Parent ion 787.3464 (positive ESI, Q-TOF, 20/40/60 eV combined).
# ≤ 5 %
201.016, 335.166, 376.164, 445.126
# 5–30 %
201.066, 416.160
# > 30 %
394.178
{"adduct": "[2M+H]+", "formula": "C22H23N3O4", "precursor_ion": "C44H47N6O8+", "fragments": "394.178 C22H24N3O4+; 201.066 C11H9N2O2+", "smiles": "COC(=O)C(C)(C)c1ccc(NC(=O)c2ccn(-c3cccc(OC)c3)n2)cc1"}
